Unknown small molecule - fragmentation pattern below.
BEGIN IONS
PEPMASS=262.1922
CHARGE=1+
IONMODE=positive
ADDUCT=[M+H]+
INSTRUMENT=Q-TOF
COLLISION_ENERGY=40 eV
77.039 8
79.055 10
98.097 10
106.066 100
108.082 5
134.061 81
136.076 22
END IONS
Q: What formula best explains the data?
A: C15H23N3O
Q: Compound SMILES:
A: CNCC1CCN(C(=O)c2ccc(C)nc2C)CC1
